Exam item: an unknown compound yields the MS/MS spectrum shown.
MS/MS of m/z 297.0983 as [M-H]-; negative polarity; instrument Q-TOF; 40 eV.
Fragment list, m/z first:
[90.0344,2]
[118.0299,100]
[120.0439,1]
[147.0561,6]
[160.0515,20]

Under [M-H]-, neutral M equals 297.0983 + 1.0073 = 298.1056 Da.
Candidates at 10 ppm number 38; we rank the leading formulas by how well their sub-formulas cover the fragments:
C15H14N4O3 -3.4 ppm, 100%
C11H10N10O +5.6 ppm, 100%
C11H18N6S2 +7.2 ppm, 100%
Candidates C15H14N4O3 and C11H10N10O explain the spectrum equally; C15H14N4O3 is correct (-3.4 ppm, RDBE 11).
Which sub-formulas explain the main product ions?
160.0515 C8H6N3O-, loss of C7H7NO2
118.0299 C7H4NO-, loss of C8H9N3O2
Putative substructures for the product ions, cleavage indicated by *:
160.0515 *Oc1ccccc1-c1nnc[nH]1
What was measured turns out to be O=C(COc1ccccc1-c1nnc[nH]1)NCc1ccco1, i.e. C15H14N4O3.
